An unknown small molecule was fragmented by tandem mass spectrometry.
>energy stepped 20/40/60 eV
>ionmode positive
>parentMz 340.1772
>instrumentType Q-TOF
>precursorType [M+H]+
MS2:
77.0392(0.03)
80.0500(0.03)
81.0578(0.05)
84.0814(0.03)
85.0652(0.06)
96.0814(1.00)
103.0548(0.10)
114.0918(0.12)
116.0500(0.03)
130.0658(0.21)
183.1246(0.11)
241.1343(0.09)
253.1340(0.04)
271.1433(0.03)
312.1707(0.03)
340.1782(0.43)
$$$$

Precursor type [M+H]+; M(neutral) = 340.1772 - 1.0073 = 339.1699 Da.
With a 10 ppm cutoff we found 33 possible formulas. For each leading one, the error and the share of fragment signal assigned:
C9H23FN9O2P +0.8 ppm, 91%
C18H21N5O2 +1.2 ppm, 98%
C15H22FN5O3 -2.2 ppm, 93%
C17H25NO6 +5.1 ppm, 86%
C15H25N5O2S -8.8 ppm, 90%
Fragments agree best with C18H21N5O2, which has 11 rings plus double bonds and a +1.2 ppm error.
Reading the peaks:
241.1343 C15H17N2O+, loss of C3H5N3O
183.1246 C8H15N4O+, loss of C10H7NO
130.0658 C9H8N+, loss of C9H14N4O2
114.0918 C6H12NO+, loss of C12H10N4O
103.0548 C8H7+, loss of C10H15N5O2
96.0814 C6H10N+, loss of C12H12N4O2
85.0652 C5H9O+, loss of C13H13N5O
Output: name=4-(3-{3-hydroxy-3-[(1H-1,2,3-triazol-1-yl)methyl]piperidin-1-yl}-3-oxopropyl)benzonitrile; formula=C18H21N5O2; smiles=N#Cc1ccc(CCC(=O)N2CCCC(O)(Cn3ccnn3)C2)cc1
Stereochemistry: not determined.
